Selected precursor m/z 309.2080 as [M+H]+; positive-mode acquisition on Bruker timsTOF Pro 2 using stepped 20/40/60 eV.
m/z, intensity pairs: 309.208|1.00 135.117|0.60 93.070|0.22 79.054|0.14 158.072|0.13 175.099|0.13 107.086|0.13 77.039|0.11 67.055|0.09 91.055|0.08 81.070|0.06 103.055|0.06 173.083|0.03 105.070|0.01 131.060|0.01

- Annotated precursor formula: C19H25N4+
- Identify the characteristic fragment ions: 77.039 = phenyl
- Give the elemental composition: C19H24N4
- Unsaturation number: 10
- Substructures: secondary amine; benzene ring
- Can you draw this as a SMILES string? c1ccc(-n2cnc(CNC3C4CC5CC(C4)CC3C5)n2)cc1
